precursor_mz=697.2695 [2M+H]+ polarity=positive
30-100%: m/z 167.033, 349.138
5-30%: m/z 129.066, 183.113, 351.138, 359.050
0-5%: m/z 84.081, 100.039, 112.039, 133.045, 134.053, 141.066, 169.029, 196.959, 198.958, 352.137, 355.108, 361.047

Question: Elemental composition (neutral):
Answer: C18H21FN2O2S
Question: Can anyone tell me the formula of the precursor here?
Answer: C36H43F2N4O4S2+
Question: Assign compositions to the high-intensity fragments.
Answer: 349.138 C18H22FN2O2S+, 167.033 C9H8FS+, 129.066 C5H9N2O2+
Question: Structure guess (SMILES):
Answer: O=C(NC1CCSc2c(F)cccc21)C1CC(=O)N(CC2CC2)C1
Question: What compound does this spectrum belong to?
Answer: 1-(cyclopropylmethyl)-N-(8-fluoro-3,4-dihydro-2H-1-benzothiopyran-4-yl)-5-oxopyrrolidine-3-carboxamide
Question: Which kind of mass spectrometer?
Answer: Bruker timsTOF Pro 2
Question: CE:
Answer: stepped 20/40/60 eV
Question: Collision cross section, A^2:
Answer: 252.6
